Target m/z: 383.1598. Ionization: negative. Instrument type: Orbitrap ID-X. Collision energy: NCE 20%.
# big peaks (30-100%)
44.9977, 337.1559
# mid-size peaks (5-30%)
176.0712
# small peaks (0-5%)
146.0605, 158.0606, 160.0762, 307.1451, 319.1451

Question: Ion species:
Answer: [M+HCOO]-
Question: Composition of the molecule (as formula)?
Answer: C20H22N2O3
Question: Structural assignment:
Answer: CNC(=O)c1cccc(CCNC(=O)c2cccc3c2CCOC3)c1
Question: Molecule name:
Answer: N-{2-[3-(methylcarbamoyl)phenyl]ethyl}-3,4-dihydro-1H-2-benzopyran-5-carboxamide
